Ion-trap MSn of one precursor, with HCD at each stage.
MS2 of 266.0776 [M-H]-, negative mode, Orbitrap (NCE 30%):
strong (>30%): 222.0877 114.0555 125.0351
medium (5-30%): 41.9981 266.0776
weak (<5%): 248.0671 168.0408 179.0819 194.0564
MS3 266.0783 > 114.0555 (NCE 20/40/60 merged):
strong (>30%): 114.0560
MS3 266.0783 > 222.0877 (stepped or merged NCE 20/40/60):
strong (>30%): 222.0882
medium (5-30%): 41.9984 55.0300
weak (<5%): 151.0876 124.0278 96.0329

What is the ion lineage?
C11H12N3O5- -(C6H4N2O3)-> C5H8NO2-
C11H12N3O5- -(CO2)-> C10H12N3O3-
Question: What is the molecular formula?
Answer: C11H13N3O5
Question: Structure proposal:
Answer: Cn1c(=O)[nH]cc(C(=O)N2CCCC2C(=O)O)c1=O
